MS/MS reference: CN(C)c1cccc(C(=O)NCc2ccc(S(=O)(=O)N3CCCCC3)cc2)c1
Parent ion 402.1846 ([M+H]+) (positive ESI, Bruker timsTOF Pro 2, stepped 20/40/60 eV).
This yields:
strong (>30%): 174.1288 253.1341 402.1862
medium (5-30%): 84.0812 91.0549 120.0817 164.0948
CCS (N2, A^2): 190.5
